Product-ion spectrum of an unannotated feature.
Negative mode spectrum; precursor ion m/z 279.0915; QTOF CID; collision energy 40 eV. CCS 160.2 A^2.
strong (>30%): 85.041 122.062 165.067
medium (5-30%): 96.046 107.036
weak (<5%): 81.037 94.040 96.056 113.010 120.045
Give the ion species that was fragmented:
[M-H]-
Monoisotopic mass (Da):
280.0994
Assign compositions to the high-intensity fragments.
165.067 C8H9N2O2-; 122.062 C7H8NO-; 96.046 C5H6NO-
Neutral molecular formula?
C12H16N4O2S
Equivalents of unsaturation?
7
Enter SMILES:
CC12CCC(=O)N1C(C(=O)NCc1cc[nH]n1)CS2
Proposed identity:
7a-methyl-5-oxo-N-[(1H-pyrazol-3-yl)methyl]-hexahydropyrrolo[2,1-b][1,3]thiazole-3-carboxamide
